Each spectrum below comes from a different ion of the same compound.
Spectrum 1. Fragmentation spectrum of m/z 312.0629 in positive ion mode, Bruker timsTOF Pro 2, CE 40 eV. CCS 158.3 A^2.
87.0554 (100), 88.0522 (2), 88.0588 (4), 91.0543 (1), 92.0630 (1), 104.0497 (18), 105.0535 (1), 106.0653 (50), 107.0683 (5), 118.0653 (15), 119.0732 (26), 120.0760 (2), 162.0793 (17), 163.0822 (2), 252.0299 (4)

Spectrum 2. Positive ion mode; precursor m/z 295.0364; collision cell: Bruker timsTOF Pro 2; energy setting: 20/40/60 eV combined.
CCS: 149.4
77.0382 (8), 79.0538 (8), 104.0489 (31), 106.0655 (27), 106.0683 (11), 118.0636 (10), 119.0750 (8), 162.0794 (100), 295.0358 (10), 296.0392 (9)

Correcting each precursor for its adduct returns 311.0556 from 312.0629 as [M+H]+; 311.0557 from 295.0364 as [M+H-NH3]+.
{"formula": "C10H12F3N3O3S", "fragments": "from the [M+H-NH3]+ precursor, 162.0794 C9H10N2O+; 106.0655 C7H8N+; 104.0489 C7H6N+; 79.0538 C6H7+; 77.0382 C6H5+", "smiles": "NC(=O)NCCNc1ccccc1S(=O)(=O)C(F)(F)F"}
